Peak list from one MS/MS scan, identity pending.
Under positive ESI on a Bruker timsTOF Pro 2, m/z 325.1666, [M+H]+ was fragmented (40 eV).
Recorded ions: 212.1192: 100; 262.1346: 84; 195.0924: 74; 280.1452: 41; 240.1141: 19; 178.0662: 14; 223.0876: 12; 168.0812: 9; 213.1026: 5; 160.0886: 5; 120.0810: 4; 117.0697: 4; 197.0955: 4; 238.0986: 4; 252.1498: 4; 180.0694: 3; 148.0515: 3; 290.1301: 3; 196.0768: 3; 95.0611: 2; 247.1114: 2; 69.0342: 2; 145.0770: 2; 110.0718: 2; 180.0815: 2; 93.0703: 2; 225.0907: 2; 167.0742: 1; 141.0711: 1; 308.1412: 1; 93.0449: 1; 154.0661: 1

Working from [M+H]+: M = 325.1666 - 1.0073 = 324.1593 Da.
10 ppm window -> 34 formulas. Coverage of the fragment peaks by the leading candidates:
C9H22FN8O2P +1.8 ppm, 97%
C18H20N4O2 +2.2 ppm, 99%
C10H24N6O4S +4.2 ppm, 95%
C11H17FN10O +6.9 ppm, 69%
C13H18F2N8 -9.0 ppm, 54%
Looks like C18H20N4O2 is the answer: fragments fit, +2.2 ppm, RDBE 11.
How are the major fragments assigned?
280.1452 C17H18N3O+, loss of formamide (or NH3 + CO) (CH3NO)
262.1346 C17H16N3+, loss of CH5NO2
240.1141 C14H14N3O+, loss of C4H7NO
223.0876 C14H11N2O+, loss of C4H10N2O
212.1192 C13H14N3+, loss of C5H7NO2
195.0924 C13H11N2+, loss of C5H10N2O2
160.0886 C9H10N3+, loss of C9H11NO2
The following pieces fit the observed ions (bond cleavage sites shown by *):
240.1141 *c1ccc(NC(=O)C(N)c2ccccc2C)cn1
223.0876 *c1ccc(NC(=O)C(*)c2ccccc2C)cn1
Assigned: N-{5-[2-amino-2-(2-methylphenyl)acetamido]pyridin-2-yl}cyclopropanecarboxamide / C18H20N4O2 / Cc1ccccc1C(N)C(=O)Nc1ccc(NC(=O)C2CC2)nc1
